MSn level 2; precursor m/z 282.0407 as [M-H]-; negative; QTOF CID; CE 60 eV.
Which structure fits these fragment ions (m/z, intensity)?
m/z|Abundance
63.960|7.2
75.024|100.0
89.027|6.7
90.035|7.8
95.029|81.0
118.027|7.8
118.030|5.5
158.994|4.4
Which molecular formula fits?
C13H11F2NO2S
Common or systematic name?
3-fluoro-N-[(2-fluorophenyl)methyl]benzene-1-sulfonamide
Structure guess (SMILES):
c1(F)cccc(S(=O)(=O)NCc2ccccc2F)c1
